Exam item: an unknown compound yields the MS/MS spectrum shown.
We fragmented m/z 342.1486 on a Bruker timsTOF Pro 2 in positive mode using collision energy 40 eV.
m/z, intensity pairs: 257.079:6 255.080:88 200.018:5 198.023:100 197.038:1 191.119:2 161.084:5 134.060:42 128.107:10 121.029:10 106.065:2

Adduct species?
[M+H]+
Give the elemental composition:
C15H23N3O4S
Compound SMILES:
CNS(=O)(=O)c1ccc(C(=O)NC(C)CN2CCOCC2)cc1
